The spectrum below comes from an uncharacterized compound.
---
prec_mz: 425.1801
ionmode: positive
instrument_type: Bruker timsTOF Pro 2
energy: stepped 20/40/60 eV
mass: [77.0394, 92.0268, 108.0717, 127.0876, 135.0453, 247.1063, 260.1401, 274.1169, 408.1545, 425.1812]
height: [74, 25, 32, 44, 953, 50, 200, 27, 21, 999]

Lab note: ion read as [M+H]+, so M = 425.1801 - 1.0073 = 424.1728 Da.
Accurate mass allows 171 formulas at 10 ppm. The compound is C20H23F3N4O3 (+1.4 ppm, 10 rings plus double bonds).
With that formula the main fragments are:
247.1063 C11H14F3N2O+, loss of C9H10N2O2
127.0876 C6H11N2O+, loss of C14H13F3N2O2
It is 3-{4-[5-(2-methoxyphenyl)-1,2,4-oxadiazol-3-yl]piperidin-1-yl}-1-(2,2,2-trifluoroethyl)pyrrolidin-2-one, C20H23F3N4O3; SMILES string COc1ccccc1-c1nc(C2CCN(C3CCN(CC(F)(F)F)C3=O)CC2)no1.
